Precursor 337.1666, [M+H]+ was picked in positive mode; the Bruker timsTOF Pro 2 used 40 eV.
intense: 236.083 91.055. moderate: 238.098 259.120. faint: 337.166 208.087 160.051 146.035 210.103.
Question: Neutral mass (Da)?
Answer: 336.1586
Question: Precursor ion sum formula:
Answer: C19H21N4O2+
Question: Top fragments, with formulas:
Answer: 259.120 C13H15N4O2+; 238.098 C14H12N3O+; 236.083 C14H10N3O+; 208.087 C13H10N3+; 91.055 C7H7+
Question: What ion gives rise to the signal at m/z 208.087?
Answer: C13H10N3+
Question: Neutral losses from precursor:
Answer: C6H6 (benzene) to 259.120
Question: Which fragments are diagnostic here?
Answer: 91.055 = benzyl/tropylium
Question: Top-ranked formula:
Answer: C19H20N4O2
Question: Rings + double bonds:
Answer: 12
Question: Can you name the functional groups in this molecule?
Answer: amide; benzene ring; pyridine; pyrazole
Question: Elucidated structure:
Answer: O=C(NCC1CCCO1)c1cnc2c(cnn2Cc2ccccc2)c1
